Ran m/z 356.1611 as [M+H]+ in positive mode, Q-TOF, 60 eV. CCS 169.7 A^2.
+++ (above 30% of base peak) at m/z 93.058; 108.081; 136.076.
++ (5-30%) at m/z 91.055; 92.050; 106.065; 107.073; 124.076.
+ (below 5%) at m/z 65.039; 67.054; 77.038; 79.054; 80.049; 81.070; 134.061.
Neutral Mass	355.1532
Precursor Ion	C19H22N3O4+
Fragments	136.076 C8H10NO+; 108.081 C7H10N+; 106.065 C7H8N+; 93.058 C6H7N+; 92.050 C6H6N+
Diagnostic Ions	77.038 = phenyl
Formula	C19H21N3O4
Rdbe	11
Groups	amide; benzene ring; pyridine
Smiles	CC(=O)N1CC(C(=O)NCc2c(C)cc(C)[nH]c2=O)Oc2ccccc21
